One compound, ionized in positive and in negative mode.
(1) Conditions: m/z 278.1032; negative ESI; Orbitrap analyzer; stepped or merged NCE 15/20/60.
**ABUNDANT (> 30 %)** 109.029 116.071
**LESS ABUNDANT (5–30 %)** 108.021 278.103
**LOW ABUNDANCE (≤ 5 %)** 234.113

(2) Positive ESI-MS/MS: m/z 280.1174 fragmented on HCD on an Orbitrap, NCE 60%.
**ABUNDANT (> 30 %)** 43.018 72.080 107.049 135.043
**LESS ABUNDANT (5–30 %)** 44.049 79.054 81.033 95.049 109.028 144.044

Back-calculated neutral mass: 279.1105 from 278.1032 as [M-H]-, 279.1101 from 280.1174 as [M+H]+.
{"formula": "C14H17NO5", "fragments": "from the [M-H]- precursor, 116.071 C5H10NO2-; 109.029 C6H5O2-; 108.021 C6H4O2-", "smiles": "CCCN(CC(=O)O)C(=O)C1COc2ccccc2O1"}
